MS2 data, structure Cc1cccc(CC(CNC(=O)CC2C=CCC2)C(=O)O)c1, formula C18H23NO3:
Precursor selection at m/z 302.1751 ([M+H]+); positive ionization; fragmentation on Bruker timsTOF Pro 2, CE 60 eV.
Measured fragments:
#ProductMz  rel_int  assignment
67.0547  31  C5H7+
79.0544  11  C6H7+
81.0701  10  C6H9+
91.0549  100  C7H7+
105.0705  32  C8H9+
115.0550  39  C9H7+
116.0628  63  C9H8+
119.0866  23  C9H11+
128.0633  9  C10H8+
129.0706  29  C10H9+
131.0860  38  C10H11+
147.0811  35  C10H11O+
CCS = 169.7
